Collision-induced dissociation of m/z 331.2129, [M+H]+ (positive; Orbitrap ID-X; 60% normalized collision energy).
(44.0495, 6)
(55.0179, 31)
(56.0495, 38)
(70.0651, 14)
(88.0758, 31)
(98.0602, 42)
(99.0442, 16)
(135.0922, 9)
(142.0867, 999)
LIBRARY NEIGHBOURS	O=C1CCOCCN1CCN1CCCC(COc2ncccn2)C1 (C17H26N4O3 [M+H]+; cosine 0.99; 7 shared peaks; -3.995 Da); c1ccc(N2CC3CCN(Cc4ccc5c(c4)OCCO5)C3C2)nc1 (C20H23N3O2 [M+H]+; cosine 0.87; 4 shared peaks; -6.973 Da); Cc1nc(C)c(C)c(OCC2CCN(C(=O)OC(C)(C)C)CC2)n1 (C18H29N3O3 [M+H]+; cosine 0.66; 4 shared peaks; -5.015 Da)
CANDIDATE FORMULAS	C18H26N4O2 (+0.1 ppm), C15H27FN4O3 (-3.3 ppm), C17H30O6 (+4.2 ppm); 13 CHNOPSFCl formulas within 5 ppm
FORMULA	C18H26N4O2
GROUPS	lactam; tertiary amine; pyridine; pyrrolidine
SMILES	O=C1CCOCCN1CCN1CCC2CN(c3ccccn3)CC21
